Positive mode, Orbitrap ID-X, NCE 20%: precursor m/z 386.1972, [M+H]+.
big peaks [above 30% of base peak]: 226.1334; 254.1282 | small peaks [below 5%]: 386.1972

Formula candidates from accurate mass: C19H28FNO6 (-0.4 ppm), C23H23N5O (-0.9 ppm), C12H25F2N7O5 (+3.6 ppm), C20H24FN5O2 (-3.8 ppm); 28 CHNOPSFCl formulas within 5 ppm. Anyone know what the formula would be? C23H23N5O. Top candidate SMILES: Cc1cc(C)nc(NC(Cc2ccccc2)C(=O)Nc2cccc3[nH]ccc23)n1.
